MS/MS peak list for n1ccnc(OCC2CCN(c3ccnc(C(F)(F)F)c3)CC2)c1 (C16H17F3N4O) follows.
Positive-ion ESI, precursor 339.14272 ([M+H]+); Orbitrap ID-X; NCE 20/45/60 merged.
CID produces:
# Intense (over 30%)
243.11035 [C12H14F3N2+] / 339.14253 [C16H18F3N4O+]
# Moderate (5 to 30%)
69.06972 [C5H9+] / 175.04777 [C7H6F3N2+] / 189.06325 [C8H8F3N2+] / 201.06334 [C9H8F3N2+] / 215.07905 [C10H10F3N2+]
# Faint (up to 5%)
173.03211 [C7H4F3N2+]
